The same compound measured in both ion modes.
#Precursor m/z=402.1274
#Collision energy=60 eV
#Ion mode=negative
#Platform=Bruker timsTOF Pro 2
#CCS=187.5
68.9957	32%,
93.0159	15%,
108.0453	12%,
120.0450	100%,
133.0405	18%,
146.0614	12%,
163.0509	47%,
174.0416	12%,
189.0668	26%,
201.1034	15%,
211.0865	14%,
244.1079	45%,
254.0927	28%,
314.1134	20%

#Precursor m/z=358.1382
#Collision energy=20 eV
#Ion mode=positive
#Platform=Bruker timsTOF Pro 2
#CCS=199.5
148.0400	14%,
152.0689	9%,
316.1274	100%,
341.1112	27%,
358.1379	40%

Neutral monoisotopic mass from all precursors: 357.1292 from 402.1274 as [M+HCOO]-, 357.1309 from 358.1382 as [M+H]+.
{"formula": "C16H18F3N3O3", "fragments": "from the [M+HCOO]- precursor, 254.0927 C14H12N3O2-, 244.1079 C13H14N3O2-, 163.0509 C8H7N2O2-, 120.0450 C7H6NO-, 68.9957 CF3-", "smiles": "CC(=O)N1CC(NC(=O)c2cccc(C(N)=O)c2)CCC1C(F)(F)F"}
